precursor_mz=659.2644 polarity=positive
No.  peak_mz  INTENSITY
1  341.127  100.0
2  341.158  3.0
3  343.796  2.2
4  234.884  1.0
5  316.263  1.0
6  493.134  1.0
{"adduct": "[2M+Na]+", "neutral_mass": "318.1380", "formula": "C17H19FN2O3", "instrument": "Bruker timsTOF Pro 2", "collision_energy": "20 eV", "ccs": "244.1"}
